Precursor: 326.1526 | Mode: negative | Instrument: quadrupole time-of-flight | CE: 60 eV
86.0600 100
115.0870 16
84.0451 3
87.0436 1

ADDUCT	[M+HCOO]-
NEUTRAL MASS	281.1540
FORMULA	C14H20FN3O2
PRECURSOR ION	C15H21FN3O4-
SMILES	c1cc(F)ccc1CCNC(=O)NCC(C)(C)C(N)=O
